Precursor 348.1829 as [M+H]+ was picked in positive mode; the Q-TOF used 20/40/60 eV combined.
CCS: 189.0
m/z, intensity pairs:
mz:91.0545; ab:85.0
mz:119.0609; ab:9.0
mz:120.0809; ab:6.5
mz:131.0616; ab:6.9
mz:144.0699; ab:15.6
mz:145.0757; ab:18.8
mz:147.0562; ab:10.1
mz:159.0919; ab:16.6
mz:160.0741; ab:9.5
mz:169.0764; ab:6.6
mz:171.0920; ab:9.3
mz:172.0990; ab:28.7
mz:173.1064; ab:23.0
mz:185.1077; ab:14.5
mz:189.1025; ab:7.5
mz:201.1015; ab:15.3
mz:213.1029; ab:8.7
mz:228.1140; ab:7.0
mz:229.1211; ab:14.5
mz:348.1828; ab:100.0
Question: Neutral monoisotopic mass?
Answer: 347.1746
Question: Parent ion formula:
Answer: C20H22N5O+
Question: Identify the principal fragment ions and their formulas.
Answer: 173.1064 C11H13N2+, 172.0990 C11H12N2+, 160.0741 C10H10NO+, 159.0919 C10H11N2+, 147.0562 C8H7N2O+, 145.0757 C9H9N2+, 144.0699 C9H8N2+, 91.0545 C7H7+
Question: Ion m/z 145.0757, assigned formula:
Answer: C9H9N2+
Question: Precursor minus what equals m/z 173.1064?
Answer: C9H9N3O
Question: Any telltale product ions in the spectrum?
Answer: 91.0545 = benzyl/tropylium
Question: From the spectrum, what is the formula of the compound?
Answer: C20H21N5O
Question: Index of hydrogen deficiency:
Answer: 13
Question: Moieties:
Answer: amide, aniline nitrogen, benzene ring, pyrrolidine
Question: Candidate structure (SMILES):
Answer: O=C(Nc1ccccc1N1CCCC1)c1cn(Cc2ccccc2)nn1
Question: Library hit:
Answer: 1-benzyl-N-[2-(pyrrolidin-1-yl)phenyl]-1H-1,2,3-triazole-4-carboxamide
